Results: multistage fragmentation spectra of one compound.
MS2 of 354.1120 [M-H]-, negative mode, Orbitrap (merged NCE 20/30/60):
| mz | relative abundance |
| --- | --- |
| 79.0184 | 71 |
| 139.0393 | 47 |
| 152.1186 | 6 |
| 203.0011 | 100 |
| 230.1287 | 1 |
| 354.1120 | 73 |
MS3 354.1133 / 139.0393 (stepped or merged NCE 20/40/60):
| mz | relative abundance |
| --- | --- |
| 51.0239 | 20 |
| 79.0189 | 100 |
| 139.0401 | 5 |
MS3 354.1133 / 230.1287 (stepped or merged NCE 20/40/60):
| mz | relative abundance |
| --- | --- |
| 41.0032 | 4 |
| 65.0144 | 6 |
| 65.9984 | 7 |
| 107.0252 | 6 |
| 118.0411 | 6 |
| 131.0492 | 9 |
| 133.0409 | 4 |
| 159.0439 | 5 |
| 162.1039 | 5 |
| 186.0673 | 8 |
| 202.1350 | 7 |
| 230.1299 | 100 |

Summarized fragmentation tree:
C15H20N3O5S-, minus C8H13N3O2S gives C7H7O3-
Predicted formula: C15H21N3O5S
Structure, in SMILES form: CCCC(C)c1cc(NS(=O)(=O)c2cc(C(=O)OC)oc2C)n[nH]1
